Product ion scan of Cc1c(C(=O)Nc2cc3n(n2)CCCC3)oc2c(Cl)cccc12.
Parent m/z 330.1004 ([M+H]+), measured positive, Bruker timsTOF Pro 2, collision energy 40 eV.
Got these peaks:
strong (>30%): 312.090 [C17H15ClN3O+] 164.082 [C8H10N3O+]
medium (5-30%): 277.122 [C17H15N3O+] 193.006 [C10H6ClO2+] 190.006 [C10H5ClNO+] 122.035 [C5H4N3O+]
weak (<5%): 285.081 276.114 [C17H14N3O+]
CCS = 179.5
